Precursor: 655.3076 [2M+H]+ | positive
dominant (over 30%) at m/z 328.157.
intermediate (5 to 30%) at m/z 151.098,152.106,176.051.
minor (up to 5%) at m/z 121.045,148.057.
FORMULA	C17H18FN5O
PRECURSOR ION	C34H37F2N10O2+
FRAGMENTS	328.157 C17H19FN5O+; 176.051 C10H7FNO+; 151.098 C7H11N4+
GROUPS	tertiary amine; benzene ring; aryl fluoride
SMILES	c1(-c2nc(CN3CCn4c(CC)nnc4C3)co2)ccc(F)cc1
INSTRUMENT	Bruker timsTOF Pro 2
COLLISION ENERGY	20/40/60 eV combined
CCS	243.2
